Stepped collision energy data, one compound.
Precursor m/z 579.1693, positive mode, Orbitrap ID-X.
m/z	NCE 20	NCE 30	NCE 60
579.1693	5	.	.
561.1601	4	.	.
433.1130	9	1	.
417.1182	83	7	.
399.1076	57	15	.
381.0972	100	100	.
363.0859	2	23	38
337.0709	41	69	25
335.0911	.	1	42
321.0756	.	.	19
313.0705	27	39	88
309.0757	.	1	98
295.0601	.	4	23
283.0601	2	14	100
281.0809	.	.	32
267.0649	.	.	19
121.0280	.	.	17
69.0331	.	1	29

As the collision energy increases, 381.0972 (C21H17O7+) gives way to 283.0601 (C16H11O5+) as the dominant ion.
Question: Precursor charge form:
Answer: [M+H]+
Question: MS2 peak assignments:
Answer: 417.1182 C21H21O9+; 399.1076 C21H19O8+; 381.0972 C21H17O7+; 363.0859 C21H15O6+; 337.0709 C19H13O6+; 335.0911 C20H15O5+; 321.0756 C19H13O5+; 313.0705 C17H13O6+
Question: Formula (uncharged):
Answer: C27H30O14
Question: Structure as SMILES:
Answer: CC1OC(Oc2cc(O)c3c(=O)cc(-c4ccc(O)cc4)oc3c2C2OC(CO)C(O)C(O)C2O)C(O)C(O)C1O
